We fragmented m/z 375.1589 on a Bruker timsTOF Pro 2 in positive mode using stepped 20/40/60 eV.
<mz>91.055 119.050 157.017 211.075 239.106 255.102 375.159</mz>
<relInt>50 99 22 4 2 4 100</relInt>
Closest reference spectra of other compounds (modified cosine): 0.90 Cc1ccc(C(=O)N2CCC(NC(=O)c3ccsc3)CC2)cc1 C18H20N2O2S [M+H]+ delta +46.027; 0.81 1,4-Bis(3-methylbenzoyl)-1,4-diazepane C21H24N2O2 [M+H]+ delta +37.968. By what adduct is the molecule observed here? [M+H]+. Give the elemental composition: C19H23ClN4O2. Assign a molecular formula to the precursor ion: C19H24ClN4O2+. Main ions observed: 255.102 C11H16ClN4O+; 157.017 C6H6ClN2O+; 119.050 C8H7O+; 91.055 C7H7+. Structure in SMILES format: Cc1cccc(C(=O)N2CCCN(C(=O)c3nn(C)c(C)c3Cl)CC2)c1.
